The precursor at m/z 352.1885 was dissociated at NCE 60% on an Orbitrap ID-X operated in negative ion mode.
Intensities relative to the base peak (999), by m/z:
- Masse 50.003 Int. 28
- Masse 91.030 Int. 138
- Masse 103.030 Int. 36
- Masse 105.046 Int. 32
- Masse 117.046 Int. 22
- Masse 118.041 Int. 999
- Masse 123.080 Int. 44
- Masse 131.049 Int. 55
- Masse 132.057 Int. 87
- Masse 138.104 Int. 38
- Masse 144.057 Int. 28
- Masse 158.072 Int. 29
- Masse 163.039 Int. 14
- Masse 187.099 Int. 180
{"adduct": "[M-H]-", "formula": "C18H23N7O", "smiles": "c1(CCC)cc(NC(=O)N2CCN(c3ccc(C#N)cn3)CC2)n(C)n1"}
